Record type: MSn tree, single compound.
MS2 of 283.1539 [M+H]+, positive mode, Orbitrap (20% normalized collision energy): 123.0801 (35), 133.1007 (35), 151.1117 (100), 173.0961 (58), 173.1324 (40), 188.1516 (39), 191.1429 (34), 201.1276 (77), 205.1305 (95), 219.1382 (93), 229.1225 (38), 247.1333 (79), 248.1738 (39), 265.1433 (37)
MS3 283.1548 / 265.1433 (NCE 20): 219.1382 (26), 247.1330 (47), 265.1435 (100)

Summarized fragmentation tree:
C15H23O5+, minus H2O gives C15H21O4+
Suggest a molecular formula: C15H22O5
Which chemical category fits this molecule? Lipids and lipid-like molecules > Prenol lipids > Terpene lactones
Biosynthetic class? Terpenoids > Sesquiterpenoids
Give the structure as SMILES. CC1CCC2C(C)C(=O)OC3OC4(C)CCC1C32OO4
Putative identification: artemisinin
